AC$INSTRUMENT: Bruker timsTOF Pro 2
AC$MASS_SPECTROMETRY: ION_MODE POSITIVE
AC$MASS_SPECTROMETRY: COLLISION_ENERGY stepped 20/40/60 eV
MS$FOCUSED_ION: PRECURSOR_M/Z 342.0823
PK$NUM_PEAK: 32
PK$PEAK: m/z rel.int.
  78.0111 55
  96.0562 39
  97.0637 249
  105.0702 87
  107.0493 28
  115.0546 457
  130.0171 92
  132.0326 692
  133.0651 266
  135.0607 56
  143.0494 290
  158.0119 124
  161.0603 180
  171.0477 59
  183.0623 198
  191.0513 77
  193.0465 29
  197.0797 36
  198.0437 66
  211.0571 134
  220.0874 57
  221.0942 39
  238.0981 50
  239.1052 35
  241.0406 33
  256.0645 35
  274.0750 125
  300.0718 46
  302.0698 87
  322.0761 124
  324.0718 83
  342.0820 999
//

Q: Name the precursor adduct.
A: [M+H]+
Q: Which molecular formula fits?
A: C15H14ClF2N3O2
Q: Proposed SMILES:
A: Cn1cc(Cl)c(NC(=O)C2CC2c2ccc(OC(F)F)cc2)n1
